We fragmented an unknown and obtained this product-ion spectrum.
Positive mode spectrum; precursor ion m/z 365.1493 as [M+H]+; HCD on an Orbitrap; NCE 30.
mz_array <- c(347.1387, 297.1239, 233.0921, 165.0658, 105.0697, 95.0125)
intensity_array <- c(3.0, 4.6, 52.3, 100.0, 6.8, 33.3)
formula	C21H20N2O4
smiles	COc1ccc(NC(=O)CCc2ccccc2)cc1NC(=O)c1ccco1
